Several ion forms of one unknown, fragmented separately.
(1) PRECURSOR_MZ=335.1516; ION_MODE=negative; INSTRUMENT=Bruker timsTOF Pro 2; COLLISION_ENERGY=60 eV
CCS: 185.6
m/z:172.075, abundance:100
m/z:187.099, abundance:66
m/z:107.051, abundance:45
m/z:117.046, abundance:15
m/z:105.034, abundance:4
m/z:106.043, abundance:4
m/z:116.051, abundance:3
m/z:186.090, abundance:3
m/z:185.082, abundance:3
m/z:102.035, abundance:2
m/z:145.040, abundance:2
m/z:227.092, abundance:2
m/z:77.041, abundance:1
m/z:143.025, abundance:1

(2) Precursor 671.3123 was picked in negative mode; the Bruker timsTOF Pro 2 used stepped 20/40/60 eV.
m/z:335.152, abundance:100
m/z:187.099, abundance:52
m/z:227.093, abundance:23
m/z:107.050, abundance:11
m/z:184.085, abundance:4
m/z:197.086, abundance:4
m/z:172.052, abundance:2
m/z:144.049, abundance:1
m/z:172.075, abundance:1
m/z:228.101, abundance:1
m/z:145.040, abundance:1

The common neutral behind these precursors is 336.1589 from 335.1516 as [M-H]-, 336.1598 from 671.3123 as [2M-H]-.
Which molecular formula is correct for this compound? C19H20N4O2. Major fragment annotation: from the [M-H]- precursor, 187.099 C10H11N4-, 107.051 C7H7O-, 105.034 C7H5O-. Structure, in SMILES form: CCc1n[nH]c(-c2ccccc2NC(=O)COc2ccc(C)cc2)n1.
